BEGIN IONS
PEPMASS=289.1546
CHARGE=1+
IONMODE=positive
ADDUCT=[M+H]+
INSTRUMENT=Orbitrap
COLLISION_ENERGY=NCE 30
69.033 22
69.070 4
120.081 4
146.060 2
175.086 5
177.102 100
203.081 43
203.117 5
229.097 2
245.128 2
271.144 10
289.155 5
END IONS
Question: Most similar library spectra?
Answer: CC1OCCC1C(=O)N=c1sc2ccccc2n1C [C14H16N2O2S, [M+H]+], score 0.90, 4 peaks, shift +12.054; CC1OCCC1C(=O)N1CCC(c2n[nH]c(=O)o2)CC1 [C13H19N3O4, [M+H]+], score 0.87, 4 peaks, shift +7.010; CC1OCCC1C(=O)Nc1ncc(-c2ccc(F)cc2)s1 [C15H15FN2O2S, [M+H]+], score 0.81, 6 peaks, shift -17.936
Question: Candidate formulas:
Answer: C16H20N2O3 (-0.2 ppm), C9H20N8OS (-2.6 ppm), C10H21N6O2P (+3.3 ppm); 12 CHNOPSFCl formulas within 5 ppm
Question: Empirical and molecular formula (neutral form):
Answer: C16H20N2O3
Question: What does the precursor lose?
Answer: H2O (water) to 271.144
Question: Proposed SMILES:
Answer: CC1OCCC1C(=O)Nc1ccc2c(c1)C(=O)N(C)CC2
